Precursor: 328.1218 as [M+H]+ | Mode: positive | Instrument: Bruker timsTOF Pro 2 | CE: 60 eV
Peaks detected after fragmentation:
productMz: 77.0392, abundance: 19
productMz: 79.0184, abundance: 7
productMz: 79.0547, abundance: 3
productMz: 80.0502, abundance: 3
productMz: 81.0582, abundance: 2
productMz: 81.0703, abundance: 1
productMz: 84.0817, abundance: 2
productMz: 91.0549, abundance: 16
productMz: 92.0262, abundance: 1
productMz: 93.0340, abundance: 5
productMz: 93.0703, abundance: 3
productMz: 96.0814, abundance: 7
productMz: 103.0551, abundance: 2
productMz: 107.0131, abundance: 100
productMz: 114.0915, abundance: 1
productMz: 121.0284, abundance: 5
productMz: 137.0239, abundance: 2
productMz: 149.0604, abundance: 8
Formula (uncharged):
C15H21NO5S
SMILES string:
CC1CN(S(=O)(=O)c2ccc3c(c2)OCCCO3)CC1CO
